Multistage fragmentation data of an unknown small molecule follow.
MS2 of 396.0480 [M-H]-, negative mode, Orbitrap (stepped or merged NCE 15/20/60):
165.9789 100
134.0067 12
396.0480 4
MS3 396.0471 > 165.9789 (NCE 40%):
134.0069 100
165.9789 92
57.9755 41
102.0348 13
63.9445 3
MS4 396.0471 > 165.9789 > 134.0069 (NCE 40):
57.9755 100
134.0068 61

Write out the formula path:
C19H14N3O3S2- -(C12H10N2O3)-> C7H4NS2- -(S)-> C7H4NS-
FORMULA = C19H15N3O3S2
SMILES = COc1cc(C=C(C#N)C(N)=O)cc(CSc2nc3ccccc3s2)c1O
NAME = Tyrphostin AG 825
